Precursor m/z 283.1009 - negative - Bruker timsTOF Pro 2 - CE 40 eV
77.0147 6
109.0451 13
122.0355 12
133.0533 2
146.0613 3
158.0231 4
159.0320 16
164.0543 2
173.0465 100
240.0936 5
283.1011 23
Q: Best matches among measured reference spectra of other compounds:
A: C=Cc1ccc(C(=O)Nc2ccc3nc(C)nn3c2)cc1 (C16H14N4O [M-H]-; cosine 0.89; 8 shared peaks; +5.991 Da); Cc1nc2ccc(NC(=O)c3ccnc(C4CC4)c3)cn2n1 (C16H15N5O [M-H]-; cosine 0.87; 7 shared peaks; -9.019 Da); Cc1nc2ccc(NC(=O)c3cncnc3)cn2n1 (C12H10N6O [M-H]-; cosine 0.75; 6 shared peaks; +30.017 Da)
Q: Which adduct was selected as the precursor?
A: [M-H]-
Q: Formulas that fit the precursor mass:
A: C7H15ClF2N8 (+1.9 ppm), C13H18FN2O2P (-2.9 ppm), C15H13FN4O (+2.9 ppm); 32 CHNOPSFCl formulas within 10 ppm
Q: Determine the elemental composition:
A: C15H13FN4O
Q: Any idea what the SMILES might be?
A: Cc1nc2ccc(NC(=O)c3ccc(F)c(C)c3)cn2n1
